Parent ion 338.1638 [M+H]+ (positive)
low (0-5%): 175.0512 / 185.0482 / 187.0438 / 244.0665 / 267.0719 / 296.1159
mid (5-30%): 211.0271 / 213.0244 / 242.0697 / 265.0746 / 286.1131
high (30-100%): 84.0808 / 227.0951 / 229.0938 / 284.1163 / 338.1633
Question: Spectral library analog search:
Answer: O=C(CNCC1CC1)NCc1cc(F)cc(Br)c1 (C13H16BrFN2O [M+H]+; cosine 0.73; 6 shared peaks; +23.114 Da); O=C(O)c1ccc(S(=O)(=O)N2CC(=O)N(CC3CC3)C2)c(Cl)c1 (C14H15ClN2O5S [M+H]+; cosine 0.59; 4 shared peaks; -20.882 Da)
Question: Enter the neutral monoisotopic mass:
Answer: 337.1557
Question: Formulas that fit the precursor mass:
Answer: C17H24ClN3O2 (+2.4 ppm), C16H29Cl2NO2 (-3.0 ppm), C12H21F6N3O (-7.0 ppm), C22H24ClN (-9.5 ppm); 39 CHNOPSFCl formulas within 10 ppm
Question: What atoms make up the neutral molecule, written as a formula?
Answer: C17H24ClN3O2
Question: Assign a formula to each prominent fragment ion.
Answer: 296.1159 C14H19ClN3O2+; 284.1163 C13H19ClN3O2+; 265.0746 C13H14ClN2O2+; 242.0697 C10H13ClN3O2+; 227.0951 C11H16ClN2O+; 211.0271 C9H8ClN2O2+; 185.0482 C8H10ClN2O+; 84.0808 C5H10N+
Question: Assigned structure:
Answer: CC(C)N(C)C(=O)c1ccc(Cl)c(NC(=O)CNCC2CC2)c1
Question: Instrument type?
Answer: Bruker timsTOF Pro 2
Question: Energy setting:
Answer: 20 eV
Question: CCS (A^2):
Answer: 185.7
